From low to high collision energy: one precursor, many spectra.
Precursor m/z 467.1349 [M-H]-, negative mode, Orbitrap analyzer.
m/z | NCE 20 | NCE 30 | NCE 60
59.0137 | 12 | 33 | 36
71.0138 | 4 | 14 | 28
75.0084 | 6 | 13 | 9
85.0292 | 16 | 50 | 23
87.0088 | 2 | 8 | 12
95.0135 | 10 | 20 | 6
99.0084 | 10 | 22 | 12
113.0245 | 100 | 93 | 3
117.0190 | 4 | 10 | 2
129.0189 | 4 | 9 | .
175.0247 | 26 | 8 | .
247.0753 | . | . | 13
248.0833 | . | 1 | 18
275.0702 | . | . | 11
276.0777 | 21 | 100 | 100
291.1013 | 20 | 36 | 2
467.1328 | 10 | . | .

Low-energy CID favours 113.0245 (C5H5O3-), whereas high-energy CID favours 276.0777 (C18H12O3-).
For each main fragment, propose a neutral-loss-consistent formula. 291.1013 C19H15O3-; 276.0777 C18H12O3-; 275.0702 C18H11O3-; 248.0833 C17H12O2-; 247.0753 C17H11O2-; 175.0247 C6H7O6-; 117.0190 C4H5O4-; 113.0245 C5H5O3-. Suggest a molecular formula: C25H24O9. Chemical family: Benzenoids > Benzene and substituted derivatives > Terphenyls. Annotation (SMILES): c1cccc(-c2cc(OC3OC(C(=O)O)C(O)C(O)C3O)c(-c3ccccc3)c(O)c2OC)c1. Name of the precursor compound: Echoside B.
